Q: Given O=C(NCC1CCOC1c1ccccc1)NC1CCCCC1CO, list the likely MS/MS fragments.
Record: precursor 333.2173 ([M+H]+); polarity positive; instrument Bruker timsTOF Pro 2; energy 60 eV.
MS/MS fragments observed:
+++ (30-100%):
95.0862 [C7H11+], 128.0630 [C10H8+]
++ (5-30%):
67.0547 [C5H7+], 91.0546 [C7H7+], 93.0707 [C7H9+], 115.0545 [C9H7+], 116.0622 [C9H8+], 127.0557 [C10H7+], 143.0846 [C11H11+]
+ (0-5%):
65.0387 [C5H5+]
CCS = 183.7
